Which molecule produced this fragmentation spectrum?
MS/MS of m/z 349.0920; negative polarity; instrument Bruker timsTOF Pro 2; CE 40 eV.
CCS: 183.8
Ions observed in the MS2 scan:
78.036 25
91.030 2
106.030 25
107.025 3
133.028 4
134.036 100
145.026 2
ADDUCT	[M-H]-
FORMULA	C16H13F3N4O2
SMILES	CC(NC(=O)c1cccn2c(=O)[nH]nc12)c1cccc(C(F)(F)F)c1
